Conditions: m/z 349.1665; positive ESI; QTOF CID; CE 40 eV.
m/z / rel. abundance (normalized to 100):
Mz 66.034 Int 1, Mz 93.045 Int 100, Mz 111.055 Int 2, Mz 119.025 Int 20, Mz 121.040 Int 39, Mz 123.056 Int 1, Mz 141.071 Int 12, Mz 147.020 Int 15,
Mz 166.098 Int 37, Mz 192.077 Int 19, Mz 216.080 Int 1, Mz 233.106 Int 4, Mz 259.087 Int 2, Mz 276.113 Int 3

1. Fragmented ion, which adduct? [M+H]+
2. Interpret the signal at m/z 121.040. C6H5N2O+
3. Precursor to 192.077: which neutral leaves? C11H11N
4. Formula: C20H20N4O2
5. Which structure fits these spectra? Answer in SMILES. c1c(NC(=O)NCc2ccc3ccccc3c2)ccnc1C(=O)N(C)C
